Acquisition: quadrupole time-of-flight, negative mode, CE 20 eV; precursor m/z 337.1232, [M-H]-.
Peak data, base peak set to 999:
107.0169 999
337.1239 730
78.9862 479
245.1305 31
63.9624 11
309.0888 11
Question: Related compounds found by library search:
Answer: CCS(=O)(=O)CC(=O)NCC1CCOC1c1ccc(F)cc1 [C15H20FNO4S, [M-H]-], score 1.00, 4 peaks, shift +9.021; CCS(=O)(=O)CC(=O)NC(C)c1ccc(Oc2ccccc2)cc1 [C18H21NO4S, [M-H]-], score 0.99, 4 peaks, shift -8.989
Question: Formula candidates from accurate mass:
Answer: C24H18O2 (-0.6 ppm), C16H22N2O4S (+1.3 ppm), C14H24FO6P (+3.0 ppm), C10H23N6O3PS (+4.4 ppm), C20H14N6 (+7.3 ppm); 65 CHNOPSFCl formulas within 10 ppm
Question: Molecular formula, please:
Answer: C16H22N2O4S
Question: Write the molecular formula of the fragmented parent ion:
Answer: C16H21N2O4S-
Question: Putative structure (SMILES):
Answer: CCS(=O)(=O)CC(=O)NC1CCN(C(=O)c2ccccc2)CC1
Question: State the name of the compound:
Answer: N-(1-benzoylpiperidin-4-yl)-2-(ethanesulfonyl)acetamide
